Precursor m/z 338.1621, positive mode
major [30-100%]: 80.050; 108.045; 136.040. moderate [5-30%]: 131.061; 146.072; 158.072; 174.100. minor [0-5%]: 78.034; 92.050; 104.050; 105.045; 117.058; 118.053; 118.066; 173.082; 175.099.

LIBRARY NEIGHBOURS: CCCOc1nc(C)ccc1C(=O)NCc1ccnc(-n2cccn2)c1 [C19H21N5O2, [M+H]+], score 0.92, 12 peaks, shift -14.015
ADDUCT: [M+H]+
FORMULA: C18H19N5O2
RDBE: 12
NAME: 2-ethoxy-6-methyl-N-{[2-(1H-pyrazol-1-yl)pyridin-4-yl]methyl}pyridine-3-carboxamide
SMILES: CCOc1nc(C)ccc1C(=O)NCc1ccnc(-n2cccn2)c1
INSTRUMENT: Bruker timsTOF Pro 2
COLLISION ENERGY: 60 eV
CCS: 186.3
